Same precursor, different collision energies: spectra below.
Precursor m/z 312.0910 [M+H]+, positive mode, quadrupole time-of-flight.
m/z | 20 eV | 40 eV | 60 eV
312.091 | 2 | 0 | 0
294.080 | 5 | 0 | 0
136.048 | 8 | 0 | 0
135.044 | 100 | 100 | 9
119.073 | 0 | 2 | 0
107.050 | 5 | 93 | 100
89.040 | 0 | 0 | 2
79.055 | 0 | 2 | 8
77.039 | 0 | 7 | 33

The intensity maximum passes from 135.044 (C8H7O2+) at low energy to 107.050 (C7H7O+) at high energy.
formula	C14H17NO5S
smiles	CN(Cc1ccc(C(=O)O)cc1)C(=O)C1CCCS1(=O)=O
